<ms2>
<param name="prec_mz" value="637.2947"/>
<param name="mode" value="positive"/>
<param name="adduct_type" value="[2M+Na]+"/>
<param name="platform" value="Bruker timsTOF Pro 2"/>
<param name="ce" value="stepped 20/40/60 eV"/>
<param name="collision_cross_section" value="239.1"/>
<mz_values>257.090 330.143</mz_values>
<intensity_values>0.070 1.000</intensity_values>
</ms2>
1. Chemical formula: C15H21N3O4
2. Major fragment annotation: 330.143 C15H21N3NaO4+; 257.090 C12H14N2NaO3+
3. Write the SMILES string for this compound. CNC(=O)CC1(O)CCCN(C(=O)c2cccnc2OC)C1
